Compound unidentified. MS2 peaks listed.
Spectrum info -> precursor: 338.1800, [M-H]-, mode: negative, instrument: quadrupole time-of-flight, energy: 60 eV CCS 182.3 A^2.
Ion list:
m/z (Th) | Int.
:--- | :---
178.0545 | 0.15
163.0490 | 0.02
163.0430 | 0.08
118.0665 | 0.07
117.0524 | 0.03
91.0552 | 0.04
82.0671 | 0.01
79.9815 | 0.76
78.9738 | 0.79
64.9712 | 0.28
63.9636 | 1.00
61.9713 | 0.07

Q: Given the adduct [M-H]-, what is the neutral mass? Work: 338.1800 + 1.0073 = 339.1873 Da.
Mass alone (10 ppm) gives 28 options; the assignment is C18H29NO3S, error +1.4 ppm, RDBE 5.
What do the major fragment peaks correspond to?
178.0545 C6H12NO3S-, loss of C12H16
163.0430 C6H11O3S-, loss of C12H17N
118.0665 C8H8N-, loss of C10H20O3S
79.9815 H2NO2S-, loss of C18H26O
78.9738 HNO2S-, loss of C18H27O
64.9712 HO2S-, loss of C18H27NO
63.9636 O2S-, loss of C18H28NO
Substructures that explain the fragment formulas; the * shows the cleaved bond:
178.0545 *NS(=O)(=O)CC1CCOCC1
163.0430 *S(=O)(=O)CC1CCOCC1
118.0665 *NC(*)c1ccccc1C
79.9815 *NS(*)(=O)=O
We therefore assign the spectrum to Cc1ccccc1C(CC(C)C)NS(=O)(=O)CC1CCOCC1, a compound of formula C18H29NO3S.
